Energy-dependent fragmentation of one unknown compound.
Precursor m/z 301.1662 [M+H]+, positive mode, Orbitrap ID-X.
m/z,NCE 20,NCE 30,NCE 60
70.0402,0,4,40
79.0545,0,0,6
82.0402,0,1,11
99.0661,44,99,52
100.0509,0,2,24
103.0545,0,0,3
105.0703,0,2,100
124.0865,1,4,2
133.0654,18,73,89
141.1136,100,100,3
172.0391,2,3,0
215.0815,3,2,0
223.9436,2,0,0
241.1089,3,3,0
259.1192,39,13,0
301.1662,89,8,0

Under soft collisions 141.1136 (C6H13N4+) leads; under hard collisions 105.0703 (C8H9+) leads.
Elemental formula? C16H20N4O2
Elucidated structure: CC(C)n1cnnc1CNC(=O)C1CCOc2ccccc21
Q: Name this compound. N-{[4-(propan-2-yl)-4H-1,2,4-triazol-3-yl]methyl}-3,4-dihydro-2H-1-benzopyran-4-carboxamide
